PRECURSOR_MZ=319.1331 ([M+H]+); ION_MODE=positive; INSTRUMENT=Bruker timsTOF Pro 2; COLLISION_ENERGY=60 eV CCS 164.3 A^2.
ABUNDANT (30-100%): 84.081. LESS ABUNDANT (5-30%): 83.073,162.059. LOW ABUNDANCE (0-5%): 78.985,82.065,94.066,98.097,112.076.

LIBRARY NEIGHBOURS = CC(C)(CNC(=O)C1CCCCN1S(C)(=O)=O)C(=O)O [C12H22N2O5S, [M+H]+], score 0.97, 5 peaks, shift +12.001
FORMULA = C13H22N2O5S
RDBE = 4
GROUPS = carboxylic acid, amide, sulfonamide, piperidine
NAME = 1-(1-methanesulfonylpiperidine-2-carbonyl)piperidine-3-carboxylic acid
SMILES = CS(=O)(=O)N1CCCCC1C(=O)N1CCCC(C(=O)O)C1
